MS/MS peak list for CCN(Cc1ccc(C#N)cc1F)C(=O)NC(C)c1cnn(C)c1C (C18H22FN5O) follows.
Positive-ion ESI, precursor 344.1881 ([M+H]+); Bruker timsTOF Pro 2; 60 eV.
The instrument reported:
70.029: 61 <C3H4NO+>; 82.065: 12; 95.060: 8 <C5H7N2+>; 97.076: 100 <C5H9N2+>; 107.029: 15 <C7H4F+>; 123.092: 95 <C7H11N2+>; 134.041: 63 <C8H5FN+>; 166.098: 23 <C8H12N3O+>
CCS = 179.4
